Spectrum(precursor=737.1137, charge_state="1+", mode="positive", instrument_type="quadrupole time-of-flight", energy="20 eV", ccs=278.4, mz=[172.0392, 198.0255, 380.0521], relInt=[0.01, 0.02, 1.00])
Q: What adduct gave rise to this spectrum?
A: [2M+Na]+
Q: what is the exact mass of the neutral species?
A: 357.0617
Q: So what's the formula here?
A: C14H16FN3O3S2
Q: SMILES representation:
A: Cc1cc2sc(NC(=O)NC3(C)CCS(=O)(=O)C3)nc2cc1F
